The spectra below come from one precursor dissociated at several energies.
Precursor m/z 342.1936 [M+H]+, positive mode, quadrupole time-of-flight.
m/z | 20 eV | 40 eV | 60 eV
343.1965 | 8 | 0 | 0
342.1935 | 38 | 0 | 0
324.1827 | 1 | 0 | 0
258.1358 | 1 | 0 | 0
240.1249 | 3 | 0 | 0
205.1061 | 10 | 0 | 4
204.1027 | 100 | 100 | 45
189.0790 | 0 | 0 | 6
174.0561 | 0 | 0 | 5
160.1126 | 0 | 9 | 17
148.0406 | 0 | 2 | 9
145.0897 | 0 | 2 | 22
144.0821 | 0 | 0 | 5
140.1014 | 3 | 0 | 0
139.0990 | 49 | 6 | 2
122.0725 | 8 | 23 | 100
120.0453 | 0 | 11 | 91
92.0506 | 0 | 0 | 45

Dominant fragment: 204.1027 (C12H14NO2+) at low energy, 122.0725 (C6H8N3+) at high energy.
1. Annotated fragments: 204.1027 C12H14NO2+; 160.1126 C11H14N+; 145.0897 C10H11N+; 139.0990 C6H11N4+; 122.0725 C6H8N3+; 120.0453 C7H6NO+; 92.0506 C6H6N+
2. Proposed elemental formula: C18H23N5O2
3. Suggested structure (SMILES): CC(C)(C)C(=O)Nc1ccccc1C(=O)NC1CCCn2ncnc21
